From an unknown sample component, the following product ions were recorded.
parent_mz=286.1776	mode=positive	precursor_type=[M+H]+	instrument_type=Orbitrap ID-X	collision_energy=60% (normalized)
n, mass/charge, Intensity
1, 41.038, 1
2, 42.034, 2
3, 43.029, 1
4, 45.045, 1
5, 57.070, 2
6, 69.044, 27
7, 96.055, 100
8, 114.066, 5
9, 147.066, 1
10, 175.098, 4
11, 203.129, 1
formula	C14H19N7
smiles	Cn1ncc(CNc2nccn3nc(C(C)(C)C)cc23)n1
